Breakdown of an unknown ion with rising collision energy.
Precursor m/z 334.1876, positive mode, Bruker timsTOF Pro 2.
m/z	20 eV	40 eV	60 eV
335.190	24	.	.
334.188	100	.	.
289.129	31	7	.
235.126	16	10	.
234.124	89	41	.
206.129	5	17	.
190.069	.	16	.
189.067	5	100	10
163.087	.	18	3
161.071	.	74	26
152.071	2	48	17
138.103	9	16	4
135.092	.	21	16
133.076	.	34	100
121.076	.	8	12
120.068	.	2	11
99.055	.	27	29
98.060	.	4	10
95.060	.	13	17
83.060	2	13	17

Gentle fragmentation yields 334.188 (C16H24N5O3+) as the main ion, while stronger fragmentation makes 133.076 (C8H9N2+) the main ion.
What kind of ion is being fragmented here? [M+H]+
Peak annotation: 289.129 C14H17N4O3+, 234.124 C12H16N3O2+, 206.129 C11H16N3O+, 189.067 C10H9N2O2+, 163.087 C9H11N2O+, 161.071 C9H9N2O+, 152.071 C8H10NO2+, 138.103 C7H12N3+
Which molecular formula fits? C16H23N5O3
Any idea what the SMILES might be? CCN1C(=O)CCC(C(=O)N2CCNC(=O)C2)C1c1nccn1C
